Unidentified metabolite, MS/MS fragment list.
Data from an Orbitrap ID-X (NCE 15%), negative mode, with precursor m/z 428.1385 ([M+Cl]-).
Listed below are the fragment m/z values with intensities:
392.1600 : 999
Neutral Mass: 393.1689
Precursor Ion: C22H23ClN3O4-
Fragments: 392.1600 C22H22N3O4-
Neutral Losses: ClH (hydrogen chloride) to 392.1600
Formula: C22H23N3O4
Rdbe: 13
Class: Organoheterocyclic compounds > Diazanaphthalenes > Benzodiazines
Groups: methoxy, aniline nitrogen, benzene ring, pyrimidine, alkyne
Smiles: C#Cc1cccc(Nc2ncnc3cc(OCCOC)c(OCCOC)cc23)c1
Name: Erlotinib
